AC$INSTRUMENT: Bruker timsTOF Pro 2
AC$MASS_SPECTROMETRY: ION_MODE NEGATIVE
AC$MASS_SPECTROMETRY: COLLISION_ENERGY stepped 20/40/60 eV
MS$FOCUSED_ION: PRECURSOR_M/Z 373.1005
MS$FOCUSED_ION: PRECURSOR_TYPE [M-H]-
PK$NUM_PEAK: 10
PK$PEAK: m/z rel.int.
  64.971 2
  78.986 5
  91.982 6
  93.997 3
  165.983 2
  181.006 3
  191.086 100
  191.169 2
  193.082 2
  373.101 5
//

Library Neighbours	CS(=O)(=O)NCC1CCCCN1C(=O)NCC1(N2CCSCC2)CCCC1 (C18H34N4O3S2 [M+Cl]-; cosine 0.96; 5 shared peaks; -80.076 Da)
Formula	C16H23ClN2O4S
Smiles	COc1ccc(Cl)cc1CC(=O)N1CCCCC1CNS(C)(=O)=O
